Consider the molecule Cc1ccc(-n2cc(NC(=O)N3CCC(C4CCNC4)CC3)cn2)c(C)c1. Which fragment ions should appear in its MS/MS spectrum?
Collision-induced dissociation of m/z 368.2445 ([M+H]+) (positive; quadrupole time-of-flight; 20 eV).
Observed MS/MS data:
TALL (> 30 %):
214.0980 [C12H12N3O+] / 155.1547 [C9H19N2+]
MEDIUM (5–30 %):
368.2451 [C21H30N5O+] / 181.1340 [C10H17N2O+]
Ion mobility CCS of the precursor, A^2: 193.4
